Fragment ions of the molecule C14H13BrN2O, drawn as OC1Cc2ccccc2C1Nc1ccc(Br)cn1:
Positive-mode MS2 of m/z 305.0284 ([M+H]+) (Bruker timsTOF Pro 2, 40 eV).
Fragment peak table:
77.040;4 C6H5+
79.056;7 C6H7+
91.055;8 C7H7+
94.053;4 C5H6N2+
103.055;9 C8H7+
105.071;47 C8H9+
115.055;14 C9H7+
133.066;100 C9H9O+
155.945;4 C5H3BrN+
172.972;49 C5H6BrN2+
